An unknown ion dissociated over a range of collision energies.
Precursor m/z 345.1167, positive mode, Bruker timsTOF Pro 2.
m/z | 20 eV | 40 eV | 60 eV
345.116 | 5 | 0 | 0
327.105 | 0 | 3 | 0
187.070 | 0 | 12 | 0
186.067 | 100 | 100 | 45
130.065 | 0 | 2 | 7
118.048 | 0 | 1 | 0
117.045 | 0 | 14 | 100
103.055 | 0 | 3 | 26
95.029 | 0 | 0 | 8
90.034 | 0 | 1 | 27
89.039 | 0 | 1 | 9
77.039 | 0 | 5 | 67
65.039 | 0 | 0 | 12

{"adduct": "[M+H]+", "fragments": "90.034 C6H4N+; 77.039 C6H5+; 65.039 C5H5+", "formula": "C17H14F2N4O2", "smiles": "c1cc(NC(=O)c2nn(-c3ccccc3)nc2C)ccc1OC(F)F", "name": "N-[4-(difluoromethoxy)phenyl]-5-methyl-2-phenyl-2H-1,2,3-triazole-4-carboxamide"}
